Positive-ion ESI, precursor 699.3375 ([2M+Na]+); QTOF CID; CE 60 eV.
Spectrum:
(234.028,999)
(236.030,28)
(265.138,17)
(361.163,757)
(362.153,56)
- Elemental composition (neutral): C19H22N4O2
- Major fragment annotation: 361.163 C19H22N4NaO2+, 234.028 C11H5N3NaO2+
- Structure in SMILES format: CCC1CCCCCN1C(=O)c1c[nH]n2c1nc(=O)c1ccccc12
